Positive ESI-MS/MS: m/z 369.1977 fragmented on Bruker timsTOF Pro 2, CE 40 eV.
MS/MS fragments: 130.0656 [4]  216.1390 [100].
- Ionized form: [M+H]+
- Write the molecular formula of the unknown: C22H25FN2O2
- Functional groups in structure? amide; aniline nitrogen; benzene ring; aryl fluoride
- In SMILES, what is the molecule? CC(C(=O)NCc1ccccc1F)N1CC2(CCOCC2)c2ccccc21
